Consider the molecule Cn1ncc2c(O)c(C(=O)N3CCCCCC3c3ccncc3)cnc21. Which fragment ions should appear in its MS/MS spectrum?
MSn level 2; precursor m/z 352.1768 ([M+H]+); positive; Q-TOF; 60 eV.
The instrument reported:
(79.042,22) <C5H5N+>
(80.050,39) <C5H6N+>
(93.055,43)
(98.097,28) <C6H12N+>
(106.066,49) <C7H8N+>
(117.057,11) <C8H7N+>
(118.065,20) <C8H8N+>
(119.069,11)
(121.076,16) <C7H9N2+>
(130.066,20) <C9H8N+>
(132.069,11) <C8H8N2+>
(132.081,15) <C9H10N+>
(133.077,100) <C8H9N2+>
(147.093,64) <C9H11N2+>
(148.101,15) <C9H12N2+>
(160.112,11) <C11H14N+>
(175.124,27) <C11H15N2+>
(176.046,28) <C8H6N3O2+>
(176.131,58) <C11H16N2+>
Collision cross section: 189.4
